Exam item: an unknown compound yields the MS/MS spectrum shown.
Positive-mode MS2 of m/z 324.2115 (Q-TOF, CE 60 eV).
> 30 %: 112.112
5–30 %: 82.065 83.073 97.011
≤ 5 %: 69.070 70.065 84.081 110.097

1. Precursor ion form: [M+H]+
2. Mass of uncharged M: 323.2031
3. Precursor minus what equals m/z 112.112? C10H16N2OS
4. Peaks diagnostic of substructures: 84.081 = tetrahydropyridinium (piperidine type)
5. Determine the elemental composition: C17H29N3OS
6. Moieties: tertiary amine; urea; piperidine; thiophene
7. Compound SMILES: CC(CNC(=O)N(C)CC1CCN(C)CC1)Cc1cccs1
